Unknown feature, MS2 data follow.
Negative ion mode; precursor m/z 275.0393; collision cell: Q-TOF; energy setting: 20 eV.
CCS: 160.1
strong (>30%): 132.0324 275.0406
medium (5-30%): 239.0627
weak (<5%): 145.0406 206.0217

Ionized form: [M-H]-. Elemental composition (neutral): C14H10ClFN2O. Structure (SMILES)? Cc1ccn(Cc2ccc(F)cc2Cl)c(=O)c1C#N.
